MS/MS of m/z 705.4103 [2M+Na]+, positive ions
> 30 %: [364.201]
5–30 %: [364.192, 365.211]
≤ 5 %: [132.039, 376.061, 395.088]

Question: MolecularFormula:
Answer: C20H27N3O2
Question: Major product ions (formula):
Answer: 364.201 C20H27N3NaO2+
Question: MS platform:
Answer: Bruker timsTOF Pro 2
Question: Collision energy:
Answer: 40 eV
Question: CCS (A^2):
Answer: 257.2
